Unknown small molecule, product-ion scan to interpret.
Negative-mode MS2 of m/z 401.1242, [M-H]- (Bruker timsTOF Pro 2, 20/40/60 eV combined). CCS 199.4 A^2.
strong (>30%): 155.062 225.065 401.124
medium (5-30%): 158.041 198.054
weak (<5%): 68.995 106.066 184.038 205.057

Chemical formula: C20H17F3N4O2. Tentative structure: Cc1ccccc1-n1ncc(C(=O)Nc2ccc(CC(N)=O)cc2)c1C(F)(F)F.
